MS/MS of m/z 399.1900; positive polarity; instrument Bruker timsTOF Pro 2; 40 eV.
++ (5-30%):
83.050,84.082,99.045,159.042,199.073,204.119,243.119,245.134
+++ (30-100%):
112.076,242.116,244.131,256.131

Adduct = [M+H]+
Formula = C20H25F3N2O3
Name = 1-[({1-methyl-2-[4-(trifluoromethyl)phenyl]piperidin-3-yl}methyl)carbamoyl]cyclobutane-1-carboxylic acid
Smiles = CN1CCCC(CNC(=O)C2(C(=O)O)CCC2)C1c1ccc(C(F)(F)F)cc1
